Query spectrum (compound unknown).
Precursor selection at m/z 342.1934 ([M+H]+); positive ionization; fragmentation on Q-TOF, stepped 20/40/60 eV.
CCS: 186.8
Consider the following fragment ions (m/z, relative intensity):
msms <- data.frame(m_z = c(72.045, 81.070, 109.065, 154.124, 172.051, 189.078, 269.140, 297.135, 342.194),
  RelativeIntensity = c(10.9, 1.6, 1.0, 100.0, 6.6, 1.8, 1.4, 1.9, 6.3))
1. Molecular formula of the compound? C18H23N5O2
2. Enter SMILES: CN(C)C(=O)C1CCCC(NC(=O)c2ncn(-c3ccccc3)n2)C1
